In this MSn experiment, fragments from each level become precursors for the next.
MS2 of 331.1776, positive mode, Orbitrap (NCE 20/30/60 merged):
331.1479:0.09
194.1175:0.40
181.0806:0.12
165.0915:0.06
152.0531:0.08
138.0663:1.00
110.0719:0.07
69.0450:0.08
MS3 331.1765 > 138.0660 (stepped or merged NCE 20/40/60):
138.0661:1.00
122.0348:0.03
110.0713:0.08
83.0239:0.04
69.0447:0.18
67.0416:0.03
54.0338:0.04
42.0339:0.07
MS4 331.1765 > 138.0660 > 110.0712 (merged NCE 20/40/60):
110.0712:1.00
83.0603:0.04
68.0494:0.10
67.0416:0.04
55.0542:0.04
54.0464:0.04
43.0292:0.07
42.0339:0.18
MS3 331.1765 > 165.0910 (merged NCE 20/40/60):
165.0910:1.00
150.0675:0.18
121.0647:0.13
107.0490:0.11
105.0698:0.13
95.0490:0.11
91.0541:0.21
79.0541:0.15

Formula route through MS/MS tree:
C17H23N4O3+ -(C11H15NO2)-> C6H8N3O+ -(CO)-> C5H8N3+
C17H23N4O3+ -(C7H10N4O)-> C10H13O2+
Anyone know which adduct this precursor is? [M+H]+. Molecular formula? C17H22N4O3. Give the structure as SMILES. COc1cc2c(cc1OC)CN(C(=O)Nc1cc(C)nn1C)CC2.
